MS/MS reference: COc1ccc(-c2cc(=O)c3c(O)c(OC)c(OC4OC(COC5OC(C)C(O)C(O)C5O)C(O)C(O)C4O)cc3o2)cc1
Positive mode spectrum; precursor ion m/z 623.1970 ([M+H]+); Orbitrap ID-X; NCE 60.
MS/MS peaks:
168.004 (4), 186.015 (8), 300.063 (100), 315.087 (24)
